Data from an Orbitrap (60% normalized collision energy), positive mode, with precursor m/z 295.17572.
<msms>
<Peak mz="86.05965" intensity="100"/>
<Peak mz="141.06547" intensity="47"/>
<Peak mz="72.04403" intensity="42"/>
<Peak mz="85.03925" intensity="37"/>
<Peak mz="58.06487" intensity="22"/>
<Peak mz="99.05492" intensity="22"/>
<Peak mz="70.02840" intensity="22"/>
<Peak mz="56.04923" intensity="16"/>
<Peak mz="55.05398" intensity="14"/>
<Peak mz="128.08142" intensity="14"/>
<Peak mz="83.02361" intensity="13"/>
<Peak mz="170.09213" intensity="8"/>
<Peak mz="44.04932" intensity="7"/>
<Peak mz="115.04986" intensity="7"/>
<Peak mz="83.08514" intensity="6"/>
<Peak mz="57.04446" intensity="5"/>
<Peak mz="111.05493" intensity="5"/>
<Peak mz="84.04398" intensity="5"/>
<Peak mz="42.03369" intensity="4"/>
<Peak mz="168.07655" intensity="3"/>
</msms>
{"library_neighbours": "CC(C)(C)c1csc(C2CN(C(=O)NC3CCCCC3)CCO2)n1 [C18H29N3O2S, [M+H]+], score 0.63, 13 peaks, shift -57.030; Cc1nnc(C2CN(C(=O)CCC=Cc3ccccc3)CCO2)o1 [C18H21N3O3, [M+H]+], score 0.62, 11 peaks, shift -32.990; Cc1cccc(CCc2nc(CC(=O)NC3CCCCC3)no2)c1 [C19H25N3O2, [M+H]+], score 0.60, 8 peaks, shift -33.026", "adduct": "[M+H]+", "candidate_formulas": "C14H30O2S2 (-0.9 ppm), C8H23N8O2P (+1.0 ppm), C13H26O7 (+2.0 ppm), C14H22N4O3 (-2.5 ppm), C14H25ClF2N2 (+3.4 ppm); 7 CHNOPSFCl formulas within 5 ppm", "formula": "C14H22N4O3", "fragments": "141.06547 C6H9N2O2+, 99.05492 C4H7N2O+, 86.05965 C4H8NO+, 85.03925 C3H5N2O+, 72.04403 C3H6NO+, 70.02840 C3H4NO+, 58.06487 C3H8N+, 56.04923 C3H6N+", "groups": "urea; morpholine", "smiles": "Cc1nnc(C2CN(C(=O)NCC3CCCC3)CCO2)o1"}
